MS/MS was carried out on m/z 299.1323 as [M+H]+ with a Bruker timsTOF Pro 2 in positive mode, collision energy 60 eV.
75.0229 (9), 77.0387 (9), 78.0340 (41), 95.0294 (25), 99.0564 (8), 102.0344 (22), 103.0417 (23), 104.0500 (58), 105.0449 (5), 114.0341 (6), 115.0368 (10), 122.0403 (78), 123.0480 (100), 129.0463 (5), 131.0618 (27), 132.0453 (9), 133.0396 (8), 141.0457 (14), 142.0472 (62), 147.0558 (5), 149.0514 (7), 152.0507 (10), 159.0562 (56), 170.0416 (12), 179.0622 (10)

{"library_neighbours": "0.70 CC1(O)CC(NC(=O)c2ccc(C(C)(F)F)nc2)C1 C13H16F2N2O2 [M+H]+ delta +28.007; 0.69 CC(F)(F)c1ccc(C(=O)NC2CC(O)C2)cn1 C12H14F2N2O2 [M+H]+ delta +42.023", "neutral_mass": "298.1241", "formula": "C13H16F2N4O2", "fragments": "142.0472 C7H6F2N+; 122.0403 C7H5FN+; 104.0500 C7H6N+", "smiles": "CNC(=O)NC1CN(C(=O)c2ccc(C(C)(F)F)nc2)C1"}
